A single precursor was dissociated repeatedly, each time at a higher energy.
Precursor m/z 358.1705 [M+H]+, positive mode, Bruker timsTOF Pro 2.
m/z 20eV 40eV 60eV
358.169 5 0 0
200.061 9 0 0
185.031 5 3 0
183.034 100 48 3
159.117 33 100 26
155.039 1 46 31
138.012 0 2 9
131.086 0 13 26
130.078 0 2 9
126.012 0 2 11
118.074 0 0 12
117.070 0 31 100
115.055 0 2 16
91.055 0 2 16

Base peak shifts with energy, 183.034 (C6H7N4OS+) first, then 117.070 (C9H9+) at the top of the ramp.
1. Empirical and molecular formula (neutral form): C18H23N5OS
2. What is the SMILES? CC(NC(=O)CSc1nc(N)cc(N)n1)c1ccc2c(c1)CCCC2
